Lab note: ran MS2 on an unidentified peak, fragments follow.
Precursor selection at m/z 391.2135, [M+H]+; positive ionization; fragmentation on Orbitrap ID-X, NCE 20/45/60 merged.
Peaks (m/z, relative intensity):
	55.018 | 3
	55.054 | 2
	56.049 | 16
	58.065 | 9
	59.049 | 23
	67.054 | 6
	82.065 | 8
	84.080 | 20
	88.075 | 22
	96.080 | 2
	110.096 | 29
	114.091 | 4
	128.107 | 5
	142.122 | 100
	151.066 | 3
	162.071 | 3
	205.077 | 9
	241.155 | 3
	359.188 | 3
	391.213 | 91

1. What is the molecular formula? C20H27FN4O3
2. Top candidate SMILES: c1cc(-c2noc(CCC(=O)NCC3CCCN3CCOC)n2)cc(F)c1C
